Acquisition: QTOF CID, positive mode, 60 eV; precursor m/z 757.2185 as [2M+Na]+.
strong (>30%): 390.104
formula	C17H16F3N3O3
